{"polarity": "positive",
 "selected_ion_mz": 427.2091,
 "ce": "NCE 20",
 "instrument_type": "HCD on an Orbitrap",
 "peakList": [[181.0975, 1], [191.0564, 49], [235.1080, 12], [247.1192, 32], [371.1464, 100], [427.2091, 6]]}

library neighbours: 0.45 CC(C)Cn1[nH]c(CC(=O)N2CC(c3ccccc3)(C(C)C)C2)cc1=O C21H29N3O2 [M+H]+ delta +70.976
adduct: [M+H]+
formula: C21H26N6O4
neutral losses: C4H8 (butene) to 371.1464
smiles: CC(C)(C)n1ncc2c(=O)n(CCC(=O)N3CCN(C(=O)c4ccco4)CC3)cnc21
